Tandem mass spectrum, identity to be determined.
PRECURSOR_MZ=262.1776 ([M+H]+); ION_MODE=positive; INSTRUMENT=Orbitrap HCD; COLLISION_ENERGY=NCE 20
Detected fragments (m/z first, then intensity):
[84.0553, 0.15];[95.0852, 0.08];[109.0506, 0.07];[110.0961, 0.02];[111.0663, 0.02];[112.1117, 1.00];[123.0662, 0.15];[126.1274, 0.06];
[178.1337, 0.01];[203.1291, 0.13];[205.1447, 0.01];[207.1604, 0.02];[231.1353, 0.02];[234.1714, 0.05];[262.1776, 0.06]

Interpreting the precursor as [M+H]+ gives M = 262.1776 - 1.0073, i.e. 261.1703 Da.
My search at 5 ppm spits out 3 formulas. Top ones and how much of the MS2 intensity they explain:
C14H22F3N -0.4 ppm, 66%
C12H19N7 +0.5 ppm, 100%
C9H20FN7O -3.9 ppm, 88%
Selected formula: C12H19N7 (error +0.5 ppm, RDBE 7).
The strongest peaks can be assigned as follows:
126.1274 C8H16N+, loss of C4H4N6
112.1117 C7H14N+, loss of C5H6N6
95.0852 C7H11+, loss of C5H9N7
Fragment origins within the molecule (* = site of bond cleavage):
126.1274 *CC1(NC)CCCCC1
112.1117 *C1(NC)CCCCC1
95.0852 *CC1(*)CCCCC1
Our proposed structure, C1CCC(CNc2nccn3nnnc23)(NC)CC1, matches the formula C12H19N7.
